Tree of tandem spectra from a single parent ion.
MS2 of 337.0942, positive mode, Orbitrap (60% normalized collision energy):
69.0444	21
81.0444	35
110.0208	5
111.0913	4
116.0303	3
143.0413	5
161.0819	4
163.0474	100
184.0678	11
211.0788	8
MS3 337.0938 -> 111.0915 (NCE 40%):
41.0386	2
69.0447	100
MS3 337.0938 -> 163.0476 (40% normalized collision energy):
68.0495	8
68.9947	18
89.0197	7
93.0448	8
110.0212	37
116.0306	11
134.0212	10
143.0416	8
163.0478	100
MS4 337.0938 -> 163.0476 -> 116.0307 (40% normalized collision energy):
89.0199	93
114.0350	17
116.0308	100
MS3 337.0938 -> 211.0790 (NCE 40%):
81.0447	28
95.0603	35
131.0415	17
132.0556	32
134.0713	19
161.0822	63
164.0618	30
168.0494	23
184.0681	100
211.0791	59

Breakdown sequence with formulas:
C12H16F3N4O2S+ -(C6H5F3N2O2S)-> C6H11N2+
C12H16F3N4O2S+ -(C6H10N2O2S)-> C6H6F3N2+ -(CH2FN)-> C5H4F2N+
ADDUCT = [M+H]+
FORMULA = C12H15F3N4O2S
SMILES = CC(C)n1ccnc1S(=O)(=O)Cc1cc(C(F)(F)F)nn1C
NAME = 1-methyl-5-({[1-(propan-2-yl)-1H-imidazol-2-yl]sulfonyl}methyl)-3-(trifluoromethyl)-1H-pyrazole
